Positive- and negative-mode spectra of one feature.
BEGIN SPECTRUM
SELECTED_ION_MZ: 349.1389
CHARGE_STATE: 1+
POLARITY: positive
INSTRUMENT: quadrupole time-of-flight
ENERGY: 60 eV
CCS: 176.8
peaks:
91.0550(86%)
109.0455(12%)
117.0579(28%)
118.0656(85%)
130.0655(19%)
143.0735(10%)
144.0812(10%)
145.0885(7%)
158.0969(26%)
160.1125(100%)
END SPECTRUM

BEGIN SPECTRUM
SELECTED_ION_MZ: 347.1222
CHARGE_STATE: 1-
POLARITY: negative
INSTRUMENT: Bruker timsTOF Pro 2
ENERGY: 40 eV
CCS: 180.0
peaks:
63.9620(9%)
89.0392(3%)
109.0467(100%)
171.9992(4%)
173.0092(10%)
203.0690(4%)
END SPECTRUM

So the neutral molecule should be 348.1316 from 349.1389 as [M+H]+; 348.1295 from 347.1222 as [M-H]-.
1. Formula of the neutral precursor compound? C18H21FN2O2S
2. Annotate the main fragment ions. from the [M-H]- precursor, 173.0092 C7H6FO2S-, 109.0467 C7H6F-, 63.9620 O2S-
3. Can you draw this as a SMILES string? O=S(=O)(Cc1cccc(F)c1)NCc1ccccc1N1CCCC1
